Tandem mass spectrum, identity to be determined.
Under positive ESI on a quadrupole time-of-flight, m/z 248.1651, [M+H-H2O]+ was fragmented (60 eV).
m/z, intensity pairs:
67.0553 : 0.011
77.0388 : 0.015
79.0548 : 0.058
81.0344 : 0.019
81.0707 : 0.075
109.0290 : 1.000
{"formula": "C15H23NO3", "smiles": "Cc1occc1C(=O)NCC(C)(O)C1CCCCC1"}
